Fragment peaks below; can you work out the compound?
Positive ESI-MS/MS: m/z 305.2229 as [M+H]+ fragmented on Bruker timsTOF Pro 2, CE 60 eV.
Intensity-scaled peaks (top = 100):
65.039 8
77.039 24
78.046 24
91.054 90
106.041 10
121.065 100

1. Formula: C18H28N2O2
2. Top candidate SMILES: COc1cccc(CN(C)CC(=O)NC2CCCCC2C)c1
3. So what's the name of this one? 2-{[(3-methoxyphenyl)methyl](methyl)amino}-N-(2-methylcyclohexyl)acetamide
